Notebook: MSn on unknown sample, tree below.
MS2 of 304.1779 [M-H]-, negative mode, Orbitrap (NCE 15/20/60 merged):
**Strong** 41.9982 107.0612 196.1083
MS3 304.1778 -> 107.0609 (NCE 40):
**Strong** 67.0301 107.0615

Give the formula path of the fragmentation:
C15H22N5O2- -(C9H15N3O2)-> C6H7N2-
Question: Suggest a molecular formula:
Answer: C15H23N5O2
Question: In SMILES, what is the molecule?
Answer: CNC(=O)CN1CCC(NC(=O)Nc2ccnc(C)c2)CC1
